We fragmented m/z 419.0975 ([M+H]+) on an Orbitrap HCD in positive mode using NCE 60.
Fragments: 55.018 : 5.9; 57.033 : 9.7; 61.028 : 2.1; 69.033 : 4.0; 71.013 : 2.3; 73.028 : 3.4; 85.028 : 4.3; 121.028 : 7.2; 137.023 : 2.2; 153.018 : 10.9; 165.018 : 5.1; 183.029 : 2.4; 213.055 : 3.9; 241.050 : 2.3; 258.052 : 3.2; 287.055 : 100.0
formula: C20H18O10
class: Flavonoids / Flavonoid glycosides
smiles: OC1C(Oc2c(-c3ccc(O)cc3)oc3cc(O)cc(O)c3c2=O)OC(CO)C1O
name: Juglanin
